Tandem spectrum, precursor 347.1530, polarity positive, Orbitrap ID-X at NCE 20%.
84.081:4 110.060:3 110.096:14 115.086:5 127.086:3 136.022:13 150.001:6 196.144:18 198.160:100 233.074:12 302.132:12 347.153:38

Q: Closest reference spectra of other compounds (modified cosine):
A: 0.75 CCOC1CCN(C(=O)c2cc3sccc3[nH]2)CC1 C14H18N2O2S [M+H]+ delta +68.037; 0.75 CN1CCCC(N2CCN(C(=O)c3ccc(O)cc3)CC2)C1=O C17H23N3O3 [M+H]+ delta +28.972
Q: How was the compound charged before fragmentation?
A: [M+H]+
Q: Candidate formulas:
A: C17H22N4O2S (-1.8 ppm), C12H22F4N4OS (+2.0 ppm), C12H25F2N2O5P (-3.4 ppm), C16H27Cl2F3 (+4.4 ppm); 32 CHNOPSFCl formulas within 5 ppm
Q: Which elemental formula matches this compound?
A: C17H22N4O2S
Q: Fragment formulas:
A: 302.132 C16H20N3OS+, 233.074 C12H13N2OS+, 198.160 C10H20N3O+, 196.144 C10H18N3O+, 150.001 C7H4NOS+, 115.086 C5H11N2O+, 110.096 C7H12N+, 84.081 C5H10N+
Q: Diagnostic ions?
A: 84.081 = tetrahydropyridinium (piperidine type)
Q: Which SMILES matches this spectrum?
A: C1CC(N2CCCC2C(N)=O)CCN1C(=O)c1cc2ccsc2[nH]1
